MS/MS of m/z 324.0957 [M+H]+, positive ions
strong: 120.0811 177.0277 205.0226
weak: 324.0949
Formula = C15H12F3N3O2
Fragments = 205.0226 C7H4F3N2O2+, 177.0277 C6H4F3N2O+, 120.0811 C8H10N+
Rdbe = 10
Smiles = O=C(Cn1nc(C(F)(F)F)ccc1=O)N1CCc2ccccc21
Instrument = Bruker timsTOF Pro 2
Collision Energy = 20 eV
Ccs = 167.2
